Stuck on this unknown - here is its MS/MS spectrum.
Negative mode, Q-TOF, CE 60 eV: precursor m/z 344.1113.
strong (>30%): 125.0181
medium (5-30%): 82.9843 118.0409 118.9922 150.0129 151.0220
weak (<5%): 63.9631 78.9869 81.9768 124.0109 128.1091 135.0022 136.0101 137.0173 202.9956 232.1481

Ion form [M-H]-; neutral M computed as 344.1113 + 1.0073 = 345.1186.
There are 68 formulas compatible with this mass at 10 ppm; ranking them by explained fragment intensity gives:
C14H23N3O3S2 +1.4 ppm, 100%
C12H17F2N7OS +0.7 ppm, 97%
C12H25FNO5PS +3.1 ppm, 96%
C13H25ClFNO4S +2.6 ppm, 92%
C10H22F2N5O2PS -4.1 ppm, 92%
Flag: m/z 78.9869 has no C12H17F2N7OS-derived formula; C14H23N3O3S2 gives CH3O2S-.
The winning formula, C14H23N3O3S2, shows a +1.4 ppm deviation and RDBE 5.
Formulas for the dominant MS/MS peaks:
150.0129 C6H4N3S-, loss of C8H18O3S
137.0173 C6H5N2S-, loss of C8H17NO3S
136.0101 C6H4N2S-, loss of C8H18NO3S
135.0022 C6H3N2S-, loss of C8H19NO3S
128.1091 C7H14NO-, loss of C7H8N2O2S2
125.0181 C5H5N2S-, loss of C9H17NO3S
124.0109 C5H4N2S-, loss of C9H18NO3S
82.9843 C3HNS-, loss of C11H21N2O3S
Which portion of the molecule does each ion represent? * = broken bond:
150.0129 *Nc1nc2c(s1)CN(*)CC2
137.0173 *c1nc2c(s1)CN(*)CC2
136.0101 *c1nc2c(s1)CN(*)CC2
135.0022 *c1nc2c(s1)CN(*)CC2
Conclusion: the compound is CC(C(=O)N1CCc2nc(NS(C)(=O)=O)sc2C1)C(C)(C)C, formula C14H23N3O3S2.
